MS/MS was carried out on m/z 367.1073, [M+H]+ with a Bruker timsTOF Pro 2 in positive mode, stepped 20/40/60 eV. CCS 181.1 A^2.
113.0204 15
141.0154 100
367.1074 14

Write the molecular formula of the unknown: C18H14F4N2O2. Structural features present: amide, benzene ring, piperazine, aryl fluoride. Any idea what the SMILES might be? O=C(c1ccc(F)cc1F)N1CCN(C(=O)c2ccc(F)cc2F)CC1.
